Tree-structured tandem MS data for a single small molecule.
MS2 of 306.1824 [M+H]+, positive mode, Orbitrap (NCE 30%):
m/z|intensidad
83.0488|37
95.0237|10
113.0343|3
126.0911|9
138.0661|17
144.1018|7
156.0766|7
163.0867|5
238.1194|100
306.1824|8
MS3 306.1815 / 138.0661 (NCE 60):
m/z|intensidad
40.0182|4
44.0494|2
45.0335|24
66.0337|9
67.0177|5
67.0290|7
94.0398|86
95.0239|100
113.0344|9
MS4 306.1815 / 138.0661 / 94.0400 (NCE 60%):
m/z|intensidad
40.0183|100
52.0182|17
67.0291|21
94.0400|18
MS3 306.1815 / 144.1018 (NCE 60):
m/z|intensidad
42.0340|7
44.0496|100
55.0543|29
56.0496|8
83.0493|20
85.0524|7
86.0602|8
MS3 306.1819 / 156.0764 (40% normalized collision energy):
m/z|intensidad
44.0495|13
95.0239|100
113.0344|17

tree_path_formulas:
C16H24N3O3+, minus C10H16O2 gives C6H8N3O+, minus C2H4O gives C4H4N3+
C16H24N3O3+, minus C9H10N2O gives C7H14NO2+
1. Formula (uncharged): C16H23N3O3
2. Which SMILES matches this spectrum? O=C(c1ccnn1C1CCCC1)N1CCOCC12CCOC2
